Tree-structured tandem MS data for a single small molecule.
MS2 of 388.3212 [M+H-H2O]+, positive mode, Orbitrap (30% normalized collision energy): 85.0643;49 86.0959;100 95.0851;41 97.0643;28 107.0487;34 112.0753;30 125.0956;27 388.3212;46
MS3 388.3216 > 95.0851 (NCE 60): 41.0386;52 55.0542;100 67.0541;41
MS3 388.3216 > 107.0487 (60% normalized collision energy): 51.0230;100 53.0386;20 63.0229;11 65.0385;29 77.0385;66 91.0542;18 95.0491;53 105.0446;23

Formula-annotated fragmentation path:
C25H42NO2+ -(C18H31NO2)-> C7H11+
C25H42NO2+ -(C18H35NO)-> C7H7O+
formula: C25H43NO3
smiles: CCCCCC=CC(CCCCCCCC=CC=CC(=O)N1CCCCC1)OO
